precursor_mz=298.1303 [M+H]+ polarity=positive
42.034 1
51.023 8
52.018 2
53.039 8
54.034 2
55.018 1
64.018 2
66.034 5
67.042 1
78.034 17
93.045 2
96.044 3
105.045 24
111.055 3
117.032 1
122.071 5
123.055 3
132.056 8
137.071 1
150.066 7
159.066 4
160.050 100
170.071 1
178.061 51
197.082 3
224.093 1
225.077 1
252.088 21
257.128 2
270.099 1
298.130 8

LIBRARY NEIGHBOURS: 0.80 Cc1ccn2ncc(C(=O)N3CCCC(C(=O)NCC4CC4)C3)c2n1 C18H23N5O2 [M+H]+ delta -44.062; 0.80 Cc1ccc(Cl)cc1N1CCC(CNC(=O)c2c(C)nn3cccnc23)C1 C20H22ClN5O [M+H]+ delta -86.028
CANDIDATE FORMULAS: C15H15N5O2 (+1.5 ppm), C10H18F3N5S (-1.6 ppm), C15H23NOS2 (+3.1 ppm); 13 CHNOPSFCl formulas within 5 ppm
FORMULA: C15H15N5O2
PRECURSOR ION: C15H16N5O2+
SMILES: CCOc1ncccc1NC(=O)c1cnn2ccc(C)nc12
INSTRUMENT: Orbitrap ID-X, MSn scans merged into one pseudo-MS2
COLLISION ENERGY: stepped or merged NCE 20/30/40/60
